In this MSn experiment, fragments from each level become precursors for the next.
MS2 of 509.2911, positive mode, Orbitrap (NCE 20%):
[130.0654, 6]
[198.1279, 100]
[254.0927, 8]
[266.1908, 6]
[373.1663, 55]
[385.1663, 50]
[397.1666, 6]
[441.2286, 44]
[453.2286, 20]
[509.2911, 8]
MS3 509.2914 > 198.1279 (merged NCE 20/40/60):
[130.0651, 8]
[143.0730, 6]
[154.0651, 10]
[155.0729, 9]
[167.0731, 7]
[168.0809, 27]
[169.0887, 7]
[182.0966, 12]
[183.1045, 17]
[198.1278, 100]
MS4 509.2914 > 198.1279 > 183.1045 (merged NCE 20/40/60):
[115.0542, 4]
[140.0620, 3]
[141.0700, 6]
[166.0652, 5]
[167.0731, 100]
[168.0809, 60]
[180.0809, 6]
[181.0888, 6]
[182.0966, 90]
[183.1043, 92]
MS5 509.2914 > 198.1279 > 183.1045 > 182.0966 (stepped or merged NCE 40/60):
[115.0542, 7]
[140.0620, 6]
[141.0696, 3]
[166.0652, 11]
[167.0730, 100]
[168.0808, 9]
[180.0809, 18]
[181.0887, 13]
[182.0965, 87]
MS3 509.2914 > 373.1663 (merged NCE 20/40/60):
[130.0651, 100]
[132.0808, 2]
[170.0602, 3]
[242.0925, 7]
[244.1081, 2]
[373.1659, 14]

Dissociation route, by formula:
C32H37N4O2+ -(C18H21N3O2)-> C14H16N+ -(CH3)-> C13H13N+ -(H)-> C13H12N+
C32H37N4O2+ -(C10H16)-> C22H21N4O2+
Adduct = [M+H]+
Formula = C32H36N4O2
Class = Indoles and derivatives / Pyrroloindoles
Smiles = C=CC(C)(C)C12CC3C(=O)N4C(CC5(C(C)(C)C=C)c6ccccc6NC45)C(=O)N3C1Nc1ccccc12
Name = Amauromine
